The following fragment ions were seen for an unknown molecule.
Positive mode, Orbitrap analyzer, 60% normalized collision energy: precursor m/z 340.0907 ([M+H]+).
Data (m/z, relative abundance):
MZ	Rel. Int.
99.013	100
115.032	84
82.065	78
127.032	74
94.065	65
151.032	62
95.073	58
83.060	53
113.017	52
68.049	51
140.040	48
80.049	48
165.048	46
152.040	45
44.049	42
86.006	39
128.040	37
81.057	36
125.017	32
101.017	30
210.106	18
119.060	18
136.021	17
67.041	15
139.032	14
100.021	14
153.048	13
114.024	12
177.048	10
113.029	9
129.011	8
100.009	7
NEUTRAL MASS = 339.0824
FORMULA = C13H17N5O2S2
RDBE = 8
GROUPS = aniline nitrogen, sulfonamide, pyrrolidine, imidazole, thiazole
SMILES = Cn1ccnc1S(=O)(=O)N1CC2CN(c3nccs3)CC2C1
